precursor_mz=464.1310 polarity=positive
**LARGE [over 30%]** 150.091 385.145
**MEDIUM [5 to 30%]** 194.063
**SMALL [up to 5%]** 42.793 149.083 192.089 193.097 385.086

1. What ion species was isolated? [M+H]+
2. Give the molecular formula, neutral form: C21H25N3O5S2
3. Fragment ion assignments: 385.145 C20H23N3O3S+, 194.063 C10H12NOS+, 150.091 C9H12NO+
4. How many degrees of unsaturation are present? 11
5. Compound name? N-(4-methoxyphenyl)-N-(1-methyl-2-oxo-2-{2-[4-(3-thietanyloxy)benzylidene]hydrazino}ethyl)methanesulfonamide
6. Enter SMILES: COc1ccc(N(C(C)C(=O)NN=Cc2ccc(OC3CSC3)cc2)S(C)(=O)=O)cc1
7. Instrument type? Orbitrap ID-X
8. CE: NCE 20%
